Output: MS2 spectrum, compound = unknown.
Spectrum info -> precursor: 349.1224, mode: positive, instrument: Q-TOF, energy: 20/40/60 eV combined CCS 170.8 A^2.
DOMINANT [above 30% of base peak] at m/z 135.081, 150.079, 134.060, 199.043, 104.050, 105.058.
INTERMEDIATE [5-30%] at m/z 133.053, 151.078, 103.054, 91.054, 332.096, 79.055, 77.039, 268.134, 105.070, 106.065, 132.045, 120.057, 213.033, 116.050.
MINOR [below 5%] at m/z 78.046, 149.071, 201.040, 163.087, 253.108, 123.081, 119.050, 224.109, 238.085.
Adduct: [M+H]+
Formula: C17H20N2O4S
Smiles: COc1cc(C)c(S(=O)(=O)N(C)c2ccccc2C(N)=O)c(C)c1
